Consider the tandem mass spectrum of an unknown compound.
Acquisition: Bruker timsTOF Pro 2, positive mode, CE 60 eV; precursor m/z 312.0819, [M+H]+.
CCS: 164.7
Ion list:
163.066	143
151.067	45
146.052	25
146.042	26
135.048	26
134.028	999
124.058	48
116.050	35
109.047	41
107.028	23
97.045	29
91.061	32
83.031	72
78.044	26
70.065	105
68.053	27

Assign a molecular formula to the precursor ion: C13H15FN3O3S+
Exercise: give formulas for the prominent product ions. 163.066 C9H8FN2+; 151.067 C8H8FN2+; 134.028 C4H8NO2S+; 70.065 C4H8N+
Precursor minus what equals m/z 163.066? C4H7NO3S
Predicted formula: C13H14FN3O3S
Moieties: sulfonamide; benzene ring; aryl fluoride
Any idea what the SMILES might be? Cc1ccc(-c2noc(CN3CCCS3(=O)=O)n2)c(F)c1
